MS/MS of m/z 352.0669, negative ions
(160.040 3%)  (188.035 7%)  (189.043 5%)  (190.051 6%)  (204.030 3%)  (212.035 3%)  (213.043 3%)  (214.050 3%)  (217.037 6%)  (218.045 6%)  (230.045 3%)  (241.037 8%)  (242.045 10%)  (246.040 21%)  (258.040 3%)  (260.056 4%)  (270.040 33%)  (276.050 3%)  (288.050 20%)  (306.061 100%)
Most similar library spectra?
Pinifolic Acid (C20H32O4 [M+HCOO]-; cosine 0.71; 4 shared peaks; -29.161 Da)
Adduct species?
[M+HCOO]-
Formula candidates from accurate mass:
C14H13NO7 (-1.6 ppm), C9H10N9O2P (-2.6 ppm), C11H13N7S2 (+4.3 ppm); 26 CHNOPSFCl formulas within 5 ppm
Identify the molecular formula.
C14H13NO7
Elemental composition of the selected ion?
C15H14NO9-
Note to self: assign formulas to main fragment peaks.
306.061 C14H12NO7-, 288.050 C14H10NO6-, 270.040 C14H8NO5-, 246.040 C12H8NO5-, 242.045 C13H8NO4-
What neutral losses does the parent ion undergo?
CH2O2 (formic acid from the adduct) to 306.061
Which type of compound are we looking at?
Benzoquinolines
NP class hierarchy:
Alkaloids; Tyrosine alkaloids; Amarylidaceae alkaloids
Q: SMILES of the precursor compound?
c12cc3c(c(O)c1OCO2)C(=O)NC1C3=CC(O)C(O)C1O
Chemical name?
Narciclasine
Known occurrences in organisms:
Hymenocallis littoralis, Lycoris sanguinea, Lycoris radiata, Lycoris longituba and others
Instrument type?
Orbitrap ID-X, MSn scans merged into one pseudo-MS2
Collision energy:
stepped or merged NCE 15/20/40/60
